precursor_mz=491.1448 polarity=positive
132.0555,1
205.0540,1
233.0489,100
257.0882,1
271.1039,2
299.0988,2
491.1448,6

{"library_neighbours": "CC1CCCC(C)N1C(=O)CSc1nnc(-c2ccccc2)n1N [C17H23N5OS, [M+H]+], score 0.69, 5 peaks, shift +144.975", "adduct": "[M+H]+", "candidate_formulas": "C29H25Cl2FN2 (-0.7 ppm), C25H20F2N6OS (-2.5 ppm), C29H21F3O4 (-3.4 ppm); 214 CHNOPSFCl formulas within 5 ppm", "formula": "C25H20F2N6OS", "smiles": "c1cc(-c2nnc(SCC(=O)N3N=C(c4ccc(F)cc4)CC3c3ccc(F)cc3)n2C)ccn1", "instrument": "Orbitrap ID-X", "collision_energy": "NCE 30"}
